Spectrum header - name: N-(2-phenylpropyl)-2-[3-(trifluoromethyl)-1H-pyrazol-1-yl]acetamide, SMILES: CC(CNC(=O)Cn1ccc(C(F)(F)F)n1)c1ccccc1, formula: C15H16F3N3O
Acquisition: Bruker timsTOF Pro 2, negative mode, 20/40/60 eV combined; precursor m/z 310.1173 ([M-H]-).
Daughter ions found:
        m/z intensidade  atribuição
===================================
    68.9969           4        CF3-
    82.0106           7
    89.0154           6
   109.0216           7
   129.0272         100   C5H3F2N2-
   135.0183          15   C4H2F3N2-
   149.0335          29   C5H4F3N2-
   310.1175          42 C15H15F3N3O-
Ion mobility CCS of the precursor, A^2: 173.3
